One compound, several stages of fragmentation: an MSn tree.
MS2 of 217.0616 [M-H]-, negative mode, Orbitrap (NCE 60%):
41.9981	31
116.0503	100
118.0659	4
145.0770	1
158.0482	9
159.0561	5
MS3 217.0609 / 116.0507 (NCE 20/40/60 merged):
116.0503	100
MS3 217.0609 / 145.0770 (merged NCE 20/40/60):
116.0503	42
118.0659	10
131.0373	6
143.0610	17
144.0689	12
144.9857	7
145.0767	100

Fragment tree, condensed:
C11H9N2O3-, minus C2O3 gives C9H9N2-
What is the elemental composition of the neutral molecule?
C11H10N2O3
Top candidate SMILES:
Cc1cccc2c(=O)n(CC(=O)O)cnc12
